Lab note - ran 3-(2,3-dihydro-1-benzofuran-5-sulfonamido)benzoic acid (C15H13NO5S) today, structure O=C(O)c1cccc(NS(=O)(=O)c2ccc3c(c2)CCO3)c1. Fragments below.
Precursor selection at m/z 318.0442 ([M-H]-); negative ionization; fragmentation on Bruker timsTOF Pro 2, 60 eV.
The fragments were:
63.9625 / 5 <O2S->
90.0347 / 3 <C6H4N->
91.0437 / 41 <C6H5N->
92.0510 / 72 <C6H6N->
117.0350 / 10 <C8H5O->
118.0425 / 100 <C8H6O->
119.0502 / 52 <C8H7O->
134.0383 / 16
136.0415 / 5 <C7H6NO2->
183.0062 / 2
183.0117 / 3 <C8H7O3S->
198.0240 / 2 <C8H8NO3S->
